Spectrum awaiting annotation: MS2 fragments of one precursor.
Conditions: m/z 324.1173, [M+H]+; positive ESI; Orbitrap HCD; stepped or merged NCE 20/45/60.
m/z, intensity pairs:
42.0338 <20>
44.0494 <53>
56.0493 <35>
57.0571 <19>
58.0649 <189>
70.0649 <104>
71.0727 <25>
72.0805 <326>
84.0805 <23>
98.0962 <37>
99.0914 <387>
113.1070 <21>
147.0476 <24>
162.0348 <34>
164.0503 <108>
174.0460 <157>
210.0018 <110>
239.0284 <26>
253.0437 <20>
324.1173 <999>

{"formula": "C15H18FN3O2S", "smiles": "CC1CNCCCN1S(=O)(=O)c1cccc2cncc(F)c12", "name": "Ripasudil"}
